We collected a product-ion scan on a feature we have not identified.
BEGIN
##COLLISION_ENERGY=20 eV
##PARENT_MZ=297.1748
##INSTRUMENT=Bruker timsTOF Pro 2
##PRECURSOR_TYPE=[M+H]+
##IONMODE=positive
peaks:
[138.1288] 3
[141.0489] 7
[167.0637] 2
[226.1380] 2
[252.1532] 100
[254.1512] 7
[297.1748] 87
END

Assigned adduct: [M+H]+. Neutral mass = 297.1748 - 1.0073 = 296.1675 Da.
18 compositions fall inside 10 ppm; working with C14H24N4OS (+1.5 ppm; RDBE 5).
Key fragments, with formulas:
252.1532 C13H22N3S+, loss of formamide (or NH3 + CO) (CH3NO)
141.0489 C6H9N2S+, loss of C8H16N2O
138.1288 C9H16N+, loss of C5H9N3OS
These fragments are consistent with 2-[4-(4-methyl-1,3-thiazol-2-yl)piperazin-1-yl]hexanamide, C14H24N4OS (CCCCC(C(N)=O)N1CCN(c2nc(C)cs2)CC1).
